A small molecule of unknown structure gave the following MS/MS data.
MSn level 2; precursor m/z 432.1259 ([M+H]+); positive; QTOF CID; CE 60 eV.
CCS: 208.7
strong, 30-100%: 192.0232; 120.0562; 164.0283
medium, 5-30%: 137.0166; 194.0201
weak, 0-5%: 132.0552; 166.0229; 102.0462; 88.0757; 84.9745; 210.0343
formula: C20H22ClN5O2S
smiles: Cn1cc(-c2nc(C(=O)NCC(c3cccc(Cl)c3)N3CCOCC3)cs2)cn1
